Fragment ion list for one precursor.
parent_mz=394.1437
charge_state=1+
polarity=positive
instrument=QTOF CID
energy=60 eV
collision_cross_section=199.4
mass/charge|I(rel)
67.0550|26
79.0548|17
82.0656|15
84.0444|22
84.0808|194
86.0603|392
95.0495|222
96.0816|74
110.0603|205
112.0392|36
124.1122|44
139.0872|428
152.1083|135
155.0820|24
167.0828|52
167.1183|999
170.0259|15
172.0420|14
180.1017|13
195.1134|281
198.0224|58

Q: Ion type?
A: [M+H]+
Q: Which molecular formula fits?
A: C18H23N3O5S
Q: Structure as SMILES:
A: CS(=O)(=O)c1cccc(NC(=O)CCCN2C(=O)NC3(CCCC3)C2=O)c1
